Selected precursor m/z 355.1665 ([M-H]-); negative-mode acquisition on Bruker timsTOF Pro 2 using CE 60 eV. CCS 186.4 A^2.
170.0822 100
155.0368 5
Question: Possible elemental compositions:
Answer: C20H24N2O4 (+0.5 ppm), C20H30ClFS (-0.8 ppm), C18H23F3N2O2 (+7.3 ppm), C15H30F2N2OS2 (-8.4 ppm); 59 CHNOPSFCl formulas within 10 ppm
Question: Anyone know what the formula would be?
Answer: C20H24N2O4
Question: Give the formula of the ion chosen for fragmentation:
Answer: C20H23N2O4-
Question: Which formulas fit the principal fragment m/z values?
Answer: 170.0822 C8H12NO3-; 155.0368 C7H7O4-
Question: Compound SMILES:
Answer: CCn1cc(CC(=O)N2CC3COCCC3(C(=O)O)C2)c2ccccc21
Question: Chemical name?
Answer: (3aS,7aS)-2-[2-(1-ethyl-1H-indol-3-yl)acetyl]-octahydropyrano[3,4-c]pyrrole-7a-carboxylic acid
